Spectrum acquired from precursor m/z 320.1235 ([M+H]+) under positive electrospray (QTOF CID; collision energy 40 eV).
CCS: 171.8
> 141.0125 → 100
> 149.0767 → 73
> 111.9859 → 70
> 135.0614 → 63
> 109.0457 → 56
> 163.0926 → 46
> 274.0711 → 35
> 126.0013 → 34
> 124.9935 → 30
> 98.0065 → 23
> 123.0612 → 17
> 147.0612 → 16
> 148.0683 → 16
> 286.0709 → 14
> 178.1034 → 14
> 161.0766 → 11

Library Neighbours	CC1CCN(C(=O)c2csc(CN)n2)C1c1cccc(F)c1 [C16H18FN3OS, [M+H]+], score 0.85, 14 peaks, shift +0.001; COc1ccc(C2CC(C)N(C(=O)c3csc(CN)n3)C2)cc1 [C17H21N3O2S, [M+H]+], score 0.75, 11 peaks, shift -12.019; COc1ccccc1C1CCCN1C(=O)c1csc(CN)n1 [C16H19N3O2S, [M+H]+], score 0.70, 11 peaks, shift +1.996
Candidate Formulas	C11H13F4N7 (-2.0 ppm), C16H18FN3OS (+2.4 ppm), C19H17N3S (+6.0 ppm), C13H14FN7O2 (-9.6 ppm); 48 CHNOPSFCl formulas within 10 ppm
Formula	C16H18FN3OS
Smiles	c1(CN)nc(C(=O)N2CC(C)CC2c2cccc(F)c2)cs1
Name	1-{4-[2-(3-fluorophenyl)-4-methylpyrrolidine-1-carbonyl]-1,3-thiazol-2-yl}methanamine
